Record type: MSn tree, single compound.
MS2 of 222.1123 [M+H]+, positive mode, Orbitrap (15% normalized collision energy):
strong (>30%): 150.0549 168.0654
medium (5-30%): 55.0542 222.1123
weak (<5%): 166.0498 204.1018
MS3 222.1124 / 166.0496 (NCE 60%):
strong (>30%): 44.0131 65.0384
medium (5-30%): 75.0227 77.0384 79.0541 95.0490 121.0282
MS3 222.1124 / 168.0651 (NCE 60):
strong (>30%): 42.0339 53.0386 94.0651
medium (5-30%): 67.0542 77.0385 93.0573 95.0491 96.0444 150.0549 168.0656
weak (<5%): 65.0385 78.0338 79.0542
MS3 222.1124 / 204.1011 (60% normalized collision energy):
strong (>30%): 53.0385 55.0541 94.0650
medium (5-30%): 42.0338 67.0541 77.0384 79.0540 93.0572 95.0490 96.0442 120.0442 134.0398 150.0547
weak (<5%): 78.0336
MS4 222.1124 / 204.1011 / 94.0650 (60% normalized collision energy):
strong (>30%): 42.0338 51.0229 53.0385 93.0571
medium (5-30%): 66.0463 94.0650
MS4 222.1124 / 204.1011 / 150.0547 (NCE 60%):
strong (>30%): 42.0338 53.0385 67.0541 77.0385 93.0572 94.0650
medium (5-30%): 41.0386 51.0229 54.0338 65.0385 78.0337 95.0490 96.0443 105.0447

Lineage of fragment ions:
C12H16NO3+, minus C4H8 gives C8H8NO3+
C12H16NO3+, minus C4H6 gives C8H10NO3+
C12H16NO3+, minus H2O gives C12H14NO2+, minus C6H6O2 gives C6H8N+
C12H16NO3+, minus H2O gives C12H14NO2+, minus C4H6 gives C8H8NO2+
1. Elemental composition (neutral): C12H15NO3
2. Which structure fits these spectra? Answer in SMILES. Cc1cc(C)c(C(=O)O)c(OC2CCC2)n1
3. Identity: 2-cyclobutoxy-4,6-dimethylpyridine-3-carboxylic acid
